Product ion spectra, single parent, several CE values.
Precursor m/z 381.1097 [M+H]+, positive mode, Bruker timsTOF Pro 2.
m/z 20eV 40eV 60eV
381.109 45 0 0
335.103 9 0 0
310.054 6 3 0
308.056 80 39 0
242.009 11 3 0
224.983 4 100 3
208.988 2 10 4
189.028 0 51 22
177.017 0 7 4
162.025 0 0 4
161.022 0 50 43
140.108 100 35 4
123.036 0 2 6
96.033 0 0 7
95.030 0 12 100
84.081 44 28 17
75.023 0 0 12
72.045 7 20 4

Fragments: 308.056 C12H13F3NO3S+; 242.009 C7H7F3NO3S+; 224.983 C7H4F3O3S+; 208.988 C7H4F3O2S+; 161.022 C7H4F3O+; 140.108 C8H14NO+; 84.081 C5H10N+; 75.023 C6H3+
Formula: C15H19F3N2O4S
Smiles: CCNC(=O)C1(NS(=O)(=O)c2ccc(OC(F)(F)F)cc2)CCCC1
